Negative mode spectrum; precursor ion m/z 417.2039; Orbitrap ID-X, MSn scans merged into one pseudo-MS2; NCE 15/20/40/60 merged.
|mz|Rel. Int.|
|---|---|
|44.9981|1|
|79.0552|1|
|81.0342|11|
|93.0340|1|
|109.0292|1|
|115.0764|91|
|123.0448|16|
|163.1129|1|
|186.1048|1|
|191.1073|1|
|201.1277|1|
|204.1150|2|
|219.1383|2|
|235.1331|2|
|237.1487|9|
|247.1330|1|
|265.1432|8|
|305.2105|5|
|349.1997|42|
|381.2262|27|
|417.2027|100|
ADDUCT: [M+Cl]-
CANDIDATE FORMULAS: C21H34O6 (-2.7 ppm), C19H33F3O4 (+3.7 ppm), C19H34ClF3N2 (-4.6 ppm), C22H38OS2 (-5.0 ppm); 21 CHNOPSFCl formulas within 5 ppm
FORMULA: C21H34O6
FRAGMENTS: 381.2262 C21H33O6-; 349.1997 C20H29O5-; 305.2105 C19H29O3-; 265.1432 C15H21O4-; 237.1487 C14H21O3-; 123.0448 C7H7O2-; 115.0764 C6H11O2-; 81.0342 C5H5O-
NAME: (1,9,9b-trihydroxy-6,6,9a-trimethyl-3,5,5a,7,8,9-hexahydro-1H-benzo[e][2]benzofuran-5-yl) hexanoate
SMILES: CC1(C)CCC(O)C2(C)C1C(OC(=O)CCCCC)C=C1COC(O)C12O
